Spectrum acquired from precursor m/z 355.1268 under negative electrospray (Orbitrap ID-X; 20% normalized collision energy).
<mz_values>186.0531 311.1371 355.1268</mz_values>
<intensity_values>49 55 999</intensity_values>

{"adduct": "[M-H]-", "candidate_formulas": "C15H16N8O3 (-1.3 ppm), C17H19F3N2O3 (-2.0 ppm), C15H19ClF2N6 (+3.6 ppm), C16H25N2O3PS (+4.8 ppm); 43 CHNOPSFCl formulas within 5 ppm", "formula": "C17H19F3N2O3", "smiles": "O=C(O)CC1CCCN(C(=O)c2cc(C3CC3)nc(C(F)(F)F)c2)C1", "name": "2-{1-[2-cyclopropyl-6-(trifluoromethyl)pyridine-4-carbonyl]piperidin-3-yl}acetic acid"}
